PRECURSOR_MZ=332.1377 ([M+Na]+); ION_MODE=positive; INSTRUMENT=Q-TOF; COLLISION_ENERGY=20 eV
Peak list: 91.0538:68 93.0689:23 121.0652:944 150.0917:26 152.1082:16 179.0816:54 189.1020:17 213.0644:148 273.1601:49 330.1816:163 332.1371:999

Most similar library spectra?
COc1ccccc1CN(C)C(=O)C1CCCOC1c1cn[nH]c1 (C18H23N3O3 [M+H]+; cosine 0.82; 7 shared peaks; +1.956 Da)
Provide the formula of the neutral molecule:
C18H19N3O2
Diagnostic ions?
91.0538 = benzyl/tropylium
What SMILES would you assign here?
NC(=O)c1cccc(CCNC(=O)N2Cc3ccccc3C2)c1
